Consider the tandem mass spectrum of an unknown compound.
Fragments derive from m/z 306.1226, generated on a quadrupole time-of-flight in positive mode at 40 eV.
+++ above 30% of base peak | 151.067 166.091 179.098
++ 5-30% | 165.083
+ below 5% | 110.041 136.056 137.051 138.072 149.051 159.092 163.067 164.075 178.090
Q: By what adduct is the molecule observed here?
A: [M+H]+
Q: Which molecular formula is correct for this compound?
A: C13H15F4N3O
Q: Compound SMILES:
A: CN1CCN(CC(=O)NCC(F)(F)F)c2ccc(F)cc21
